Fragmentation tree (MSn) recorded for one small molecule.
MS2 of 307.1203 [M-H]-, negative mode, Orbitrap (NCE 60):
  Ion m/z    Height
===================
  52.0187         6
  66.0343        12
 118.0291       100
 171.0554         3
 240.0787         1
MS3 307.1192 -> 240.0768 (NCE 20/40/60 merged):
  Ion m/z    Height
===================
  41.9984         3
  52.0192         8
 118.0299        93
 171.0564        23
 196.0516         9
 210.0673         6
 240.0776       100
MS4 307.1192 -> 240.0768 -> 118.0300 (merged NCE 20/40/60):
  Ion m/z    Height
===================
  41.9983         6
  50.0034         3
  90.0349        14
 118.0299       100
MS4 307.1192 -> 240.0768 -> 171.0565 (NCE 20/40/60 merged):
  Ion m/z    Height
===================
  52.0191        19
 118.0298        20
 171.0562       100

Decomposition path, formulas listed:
C17H15N4O2- -(C4H5N)-> C13H10N3O2- -(C6H6N2O)-> C7H4NO-
C17H15N4O2- -(C4H5N)-> C13H10N3O2- -(C3H3NO)-> C10H7N2O-
{"formula": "C17H16N4O2", "smiles": "O=C(NCCn1cccc1)c1[nH]nc2c1COc1ccccc1-2"}
